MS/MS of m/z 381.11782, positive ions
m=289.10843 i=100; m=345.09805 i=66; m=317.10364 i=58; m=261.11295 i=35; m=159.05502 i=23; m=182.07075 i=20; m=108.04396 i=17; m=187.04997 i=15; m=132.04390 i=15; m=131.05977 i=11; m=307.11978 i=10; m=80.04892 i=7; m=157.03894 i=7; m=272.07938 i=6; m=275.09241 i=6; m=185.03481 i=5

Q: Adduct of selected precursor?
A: [M+H]+
Q: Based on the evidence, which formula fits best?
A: C19H16N4O5
Q: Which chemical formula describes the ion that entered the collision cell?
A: C19H17N4O5+
Q: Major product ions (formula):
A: 345.09805 C19H13N4O3+, 317.10364 C18H13N4O2+, 289.10843 C17H13N4O+
Q: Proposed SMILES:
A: O=C(O)Cc1ccc(Nc2nccc(Nc3ccc(O)c(C(=O)O)c3)n2)cc1
Q: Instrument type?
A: Orbitrap ID-X
Q: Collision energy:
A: NCE 60
